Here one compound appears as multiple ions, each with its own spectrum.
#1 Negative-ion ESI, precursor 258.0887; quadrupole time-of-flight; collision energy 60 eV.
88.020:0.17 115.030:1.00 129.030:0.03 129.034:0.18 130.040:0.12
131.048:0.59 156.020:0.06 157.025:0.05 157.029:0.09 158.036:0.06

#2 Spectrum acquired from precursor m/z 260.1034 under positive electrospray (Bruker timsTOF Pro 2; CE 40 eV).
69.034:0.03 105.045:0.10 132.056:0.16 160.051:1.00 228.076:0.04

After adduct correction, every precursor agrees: 259.0960 from 258.0887 as [M-H]-, 259.0961 from 260.1034 as [M+H]+.
FORMULA: C13H13N3O3
FRAGMENTS: from the [M-H]- precursor, 158.036 C8H4N3O-, 156.020 C8H2N3O-, 130.040 C7H4N3-, 115.030 C7H3N2-
SMILES: COC(=O)c1cccc2[nH]c(NC(=O)C3CC3)nc12
